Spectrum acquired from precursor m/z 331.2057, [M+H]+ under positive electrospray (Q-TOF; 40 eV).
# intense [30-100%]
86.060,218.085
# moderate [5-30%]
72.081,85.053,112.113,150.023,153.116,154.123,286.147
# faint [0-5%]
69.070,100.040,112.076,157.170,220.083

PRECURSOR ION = C16H31N2O3S+
FRAGMENTS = 286.147 C14H24NO3S+; 218.085 C9H16NO3S+; 154.123 C9H16NO+; 153.116 C9H15NO+; 112.113 C7H14N+; 72.081 C4H10N+
NEUTRAL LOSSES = C2H7N (dimethylamine or ethylamine) to 286.147
FORMULA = C16H30N2O3S
GROUPS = amide; sulfone; tertiary amine
SMILES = CN(C)CCN(C(=O)CS(=O)(=O)C1CCCC1)C1CCCC1
